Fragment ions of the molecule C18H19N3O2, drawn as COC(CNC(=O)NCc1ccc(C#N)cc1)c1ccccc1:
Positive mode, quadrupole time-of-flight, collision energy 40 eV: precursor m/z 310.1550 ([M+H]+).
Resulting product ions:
Mass = 103.054,116.050,120.081
Height = 86,163,999
ion = C8H7+,C8H6N+,C8H10N+
